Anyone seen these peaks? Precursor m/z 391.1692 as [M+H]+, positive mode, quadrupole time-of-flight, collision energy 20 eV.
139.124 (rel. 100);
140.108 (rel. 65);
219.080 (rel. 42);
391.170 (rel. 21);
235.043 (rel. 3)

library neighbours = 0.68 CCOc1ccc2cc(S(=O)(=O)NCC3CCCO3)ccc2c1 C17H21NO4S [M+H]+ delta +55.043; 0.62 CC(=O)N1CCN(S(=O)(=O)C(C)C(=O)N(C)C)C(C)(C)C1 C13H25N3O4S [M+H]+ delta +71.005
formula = C20H26N2O4S
fragments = 235.043 C12H11O3S+; 140.108 C8H14NO+; 139.124 C8H15N2+
smiles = CCOc1ccc(S(=O)(=O)NCC(C)N2CCCCC2=O)c2ccccc12
